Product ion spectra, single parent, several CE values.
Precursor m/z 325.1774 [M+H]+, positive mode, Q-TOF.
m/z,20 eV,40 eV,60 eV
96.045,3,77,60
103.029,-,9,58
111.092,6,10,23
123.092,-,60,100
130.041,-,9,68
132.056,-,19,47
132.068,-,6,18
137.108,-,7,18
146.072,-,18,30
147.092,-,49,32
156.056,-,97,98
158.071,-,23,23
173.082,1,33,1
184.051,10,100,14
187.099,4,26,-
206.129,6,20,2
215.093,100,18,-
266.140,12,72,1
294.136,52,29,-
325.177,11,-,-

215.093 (C11H11N4O+) rules the low-energy spectrum, and 123.092 (C7H11N2+) rules the high-energy one.
Formula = C17H20N6O
Smiles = Cc1nn(C)c(C)c1C1C(Nc2ccc(C#N)cn2)CC(=O)N1C
